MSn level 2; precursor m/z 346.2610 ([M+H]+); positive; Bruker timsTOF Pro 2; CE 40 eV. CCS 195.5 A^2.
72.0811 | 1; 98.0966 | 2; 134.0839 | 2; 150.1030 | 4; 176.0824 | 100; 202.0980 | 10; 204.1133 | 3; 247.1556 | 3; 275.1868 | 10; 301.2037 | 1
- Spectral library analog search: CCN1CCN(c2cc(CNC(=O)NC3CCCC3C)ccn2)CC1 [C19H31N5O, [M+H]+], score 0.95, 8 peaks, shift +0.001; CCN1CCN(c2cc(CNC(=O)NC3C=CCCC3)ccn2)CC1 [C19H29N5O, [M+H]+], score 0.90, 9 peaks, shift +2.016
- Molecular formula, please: C19H31N5O
- SMILES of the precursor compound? N1(CC)CCN(c2cc(CNC(=O)NCCC3CCC3)ccn2)CC1
